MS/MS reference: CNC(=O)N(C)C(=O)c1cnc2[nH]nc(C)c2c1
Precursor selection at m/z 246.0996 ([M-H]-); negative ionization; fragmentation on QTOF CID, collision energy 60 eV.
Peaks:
+++ (over 30%): m/z 131.049	132.056 [C7H6N3-]	157.052 [C8H5N4-]
++ (5 to 30%): m/z 116.025 [C6H2N3-]	118.040 [C6H4N3-]
+ (up to 5%): m/z 103.031 [C6H3N2-]	103.042	156.043
Collision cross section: 158.3
